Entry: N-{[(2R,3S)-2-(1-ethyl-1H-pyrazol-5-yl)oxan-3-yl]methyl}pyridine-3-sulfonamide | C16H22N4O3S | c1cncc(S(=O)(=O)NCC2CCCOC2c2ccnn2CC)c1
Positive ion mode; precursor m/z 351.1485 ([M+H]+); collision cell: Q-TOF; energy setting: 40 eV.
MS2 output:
181.134: 1.00, 141.996: 0.38, 78.035: 0.31, 171.023: 0.21, 135.093: 0.17, 109.077: 0.11, 97.066: 0.09, 193.135: 0.08
CCS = 178.2
